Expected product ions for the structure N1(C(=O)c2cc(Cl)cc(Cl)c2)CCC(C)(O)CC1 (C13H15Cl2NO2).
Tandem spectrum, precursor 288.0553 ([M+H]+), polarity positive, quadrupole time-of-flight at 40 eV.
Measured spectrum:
79.055: I = 6 [C6H7+] | 81.070: I = 11 [C6H9+] | 144.961: I = 20 [C6H3Cl2+] | 172.956: I = 100 [C7H3Cl2O+]
CCS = 165.1
